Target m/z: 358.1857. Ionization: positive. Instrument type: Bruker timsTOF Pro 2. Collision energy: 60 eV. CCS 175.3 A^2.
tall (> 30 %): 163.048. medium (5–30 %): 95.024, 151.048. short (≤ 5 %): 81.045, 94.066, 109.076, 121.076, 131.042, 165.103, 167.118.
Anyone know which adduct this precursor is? [M+H]+. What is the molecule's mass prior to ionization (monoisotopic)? 357.1776. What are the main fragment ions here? 163.048 C6H6F3N2+, 151.048 C5H6F3N2+, 95.024 C4H3N2O+. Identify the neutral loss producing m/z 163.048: C10H17N3O. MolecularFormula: C16H22F3N5O. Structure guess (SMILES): C(C)n1nccc1C1OCCC1CNCc1nccn1CC(F)(F)F.
